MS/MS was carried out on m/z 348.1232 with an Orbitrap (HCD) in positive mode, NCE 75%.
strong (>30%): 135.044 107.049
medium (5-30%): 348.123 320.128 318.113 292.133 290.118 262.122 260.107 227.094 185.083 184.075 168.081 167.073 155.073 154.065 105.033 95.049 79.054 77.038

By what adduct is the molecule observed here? [M+H]+. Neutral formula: C21H17NO4. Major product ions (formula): 290.118 C19H16NO2+; 135.044 C8H7O2+; 107.049 C7H7O+; 105.033 C7H5O+; 79.054 C6H7+. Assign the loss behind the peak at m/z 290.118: C2H2O2. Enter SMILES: c1cc2c(cc1Cc1cncc(Cc3ccc4c(c3)OCO4)c1)OCO2. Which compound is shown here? 3,5-bis(1,3-benzodioxol-5-ylmethyl)pyridine.
